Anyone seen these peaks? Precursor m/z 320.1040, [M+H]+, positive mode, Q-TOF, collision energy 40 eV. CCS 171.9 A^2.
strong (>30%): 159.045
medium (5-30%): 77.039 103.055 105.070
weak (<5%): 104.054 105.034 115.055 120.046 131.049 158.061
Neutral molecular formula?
C18H13N3O3
Which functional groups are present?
amide; benzene ring; furan
Structure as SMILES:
Cc1c(C(=O)Nc2nonc2-c2ccccc2)oc2ccccc12
